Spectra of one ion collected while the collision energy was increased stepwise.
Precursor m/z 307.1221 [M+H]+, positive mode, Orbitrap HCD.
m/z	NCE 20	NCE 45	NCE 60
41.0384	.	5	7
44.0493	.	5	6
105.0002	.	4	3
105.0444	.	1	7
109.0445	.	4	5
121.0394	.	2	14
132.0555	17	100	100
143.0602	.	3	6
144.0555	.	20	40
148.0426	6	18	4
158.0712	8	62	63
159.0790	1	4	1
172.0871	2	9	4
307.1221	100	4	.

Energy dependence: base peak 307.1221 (C14H19N4O2S+) at low CE -> 132.0555 (C7H6N3+) at high CE.
Fragments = 158.0712 C9H8N3+, 148.0426 C5H10NO2S+, 144.0555 C8H6N3+, 132.0555 C7H6N3+
Formula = C14H18N4O2S
Smiles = S(=O)(=O)(C1CC1)N(C)CC1CN(c2cccc(C#N)n2)C1
